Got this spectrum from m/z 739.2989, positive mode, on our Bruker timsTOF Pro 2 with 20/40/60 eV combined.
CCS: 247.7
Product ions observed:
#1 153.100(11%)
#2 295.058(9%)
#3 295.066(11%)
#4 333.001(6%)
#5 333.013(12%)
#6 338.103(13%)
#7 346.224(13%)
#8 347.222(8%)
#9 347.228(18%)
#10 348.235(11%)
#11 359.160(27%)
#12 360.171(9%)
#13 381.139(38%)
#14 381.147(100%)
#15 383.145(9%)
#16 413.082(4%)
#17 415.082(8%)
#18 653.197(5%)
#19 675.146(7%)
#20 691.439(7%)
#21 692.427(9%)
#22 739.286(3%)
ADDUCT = [2M+Na]+
FORMULA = C17H19FN6O2
NAME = N-[1-(3-fluoropyridin-2-yl)-1H-pyrazol-3-yl]-1-(1-methylazetidin-3-yl)-5-oxopyrrolidine-3-carboxamide
SMILES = c1ccnc(-n2ccc(NC(=O)C3CC(=O)N(C4CN(C)C4)C3)n2)c1F
